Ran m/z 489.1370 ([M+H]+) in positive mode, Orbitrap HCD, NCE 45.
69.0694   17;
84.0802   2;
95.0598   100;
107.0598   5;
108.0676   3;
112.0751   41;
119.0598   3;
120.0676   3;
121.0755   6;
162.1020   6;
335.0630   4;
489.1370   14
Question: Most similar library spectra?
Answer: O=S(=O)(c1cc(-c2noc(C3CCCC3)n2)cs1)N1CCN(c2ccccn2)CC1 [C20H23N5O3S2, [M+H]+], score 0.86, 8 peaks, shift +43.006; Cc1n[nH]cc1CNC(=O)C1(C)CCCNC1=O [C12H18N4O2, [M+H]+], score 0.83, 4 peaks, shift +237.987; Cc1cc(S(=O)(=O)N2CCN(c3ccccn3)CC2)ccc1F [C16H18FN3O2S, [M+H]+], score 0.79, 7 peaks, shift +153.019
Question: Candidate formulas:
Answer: C19H32ClF2N2O2PS2 (-0.4 ppm), C18H28ClF3N4O2S2 (+0.6 ppm), C21H24N6O4S2 (-0.7 ppm), C17H30Cl2F4N2O3S (+1.4 ppm), C16H27F2N4O7PS (-1.8 ppm); 225 CHNOPSFCl formulas within 5 ppm
Question: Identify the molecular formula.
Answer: C21H24N6O4S2
Question: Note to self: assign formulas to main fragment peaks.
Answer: 335.0630 C14H15N4O2S2+; 162.1020 C9H12N3+; 121.0755 C7H9N2+; 112.0751 C6H10NO+; 108.0676 C6H8N2+; 107.0598 C6H7N2+; 95.0598 C5H7N2+; 69.0694 C5H9+
Question: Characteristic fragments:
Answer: 84.0802 = tetrahydropyridinium (piperidine type)
Question: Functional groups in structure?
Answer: amide, sulfonamide, pyridine, piperidine, piperazine, thiophene
Question: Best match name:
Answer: 1-({4-[5-(PIPERIDINE-1-CARBONYL)-1,3,4-OXADIAZOL-2-YL]THIOPHEN-2-YL}SULFONYL)-4-(PYRIDIN-2-YL)PIPERAZINE
Question: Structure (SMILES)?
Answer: O=C(c1nnc(-c2csc(S(=O)(=O)N3CCN(c4ccccn4)CC3)c2)o1)N1CCCCC1
